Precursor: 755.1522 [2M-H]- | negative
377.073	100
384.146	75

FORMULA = C19H14N4O3S
INSTRUMENT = Bruker timsTOF Pro 2
COLLISION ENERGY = 20 eV
CCS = 259.8
